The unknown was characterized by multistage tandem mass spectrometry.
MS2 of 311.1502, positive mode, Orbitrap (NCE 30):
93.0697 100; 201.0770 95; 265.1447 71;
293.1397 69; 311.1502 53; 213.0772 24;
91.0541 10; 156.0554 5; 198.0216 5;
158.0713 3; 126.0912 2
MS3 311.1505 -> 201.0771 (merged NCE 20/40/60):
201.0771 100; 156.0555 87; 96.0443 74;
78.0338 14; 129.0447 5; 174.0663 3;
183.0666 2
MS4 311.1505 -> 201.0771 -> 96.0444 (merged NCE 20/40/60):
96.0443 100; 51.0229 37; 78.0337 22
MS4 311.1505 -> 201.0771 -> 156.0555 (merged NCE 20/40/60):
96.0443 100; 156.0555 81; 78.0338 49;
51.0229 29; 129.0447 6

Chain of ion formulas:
C17H19N4O2+ -(C7H10O)-> C10H9N4O+ -(C5H3N3)-> C5H6NO+
C17H19N4O2+ -(C7H10O)-> C10H9N4O+ -(CH3NO)-> C9H6N3+
adduct	[M+H]+
formula	C17H18N4O2
smiles	O=C(c1ccnc(-c2ccccn2)n1)N1CCC2CCC(O)C21
